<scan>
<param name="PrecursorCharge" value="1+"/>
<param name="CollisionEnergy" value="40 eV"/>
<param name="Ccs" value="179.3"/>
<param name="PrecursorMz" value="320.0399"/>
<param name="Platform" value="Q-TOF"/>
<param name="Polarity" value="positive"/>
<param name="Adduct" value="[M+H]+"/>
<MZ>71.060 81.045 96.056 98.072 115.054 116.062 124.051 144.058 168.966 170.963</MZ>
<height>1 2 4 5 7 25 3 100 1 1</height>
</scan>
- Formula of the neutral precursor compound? C14H14BrN3O
- Structural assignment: Cn1cc(NC(=O)C2CC2c2ccc(Br)cc2)cn1
